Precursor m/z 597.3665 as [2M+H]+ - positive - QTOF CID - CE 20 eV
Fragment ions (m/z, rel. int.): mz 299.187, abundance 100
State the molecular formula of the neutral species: C17H22N4O
Label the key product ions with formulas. 299.187 C17H23N4O+
